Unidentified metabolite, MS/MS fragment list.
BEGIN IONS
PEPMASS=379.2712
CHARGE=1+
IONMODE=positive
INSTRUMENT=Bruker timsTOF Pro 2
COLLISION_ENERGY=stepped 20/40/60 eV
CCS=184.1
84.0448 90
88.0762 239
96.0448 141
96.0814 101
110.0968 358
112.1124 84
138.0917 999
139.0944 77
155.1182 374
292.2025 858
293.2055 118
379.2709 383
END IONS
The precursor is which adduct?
[M+H]+
Chemical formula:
C20H34N4O3
Inferred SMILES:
CCC1(N2CCOCC2)CCN(C(=O)NC2CC(=O)N(C3CC3C)C2)CC1
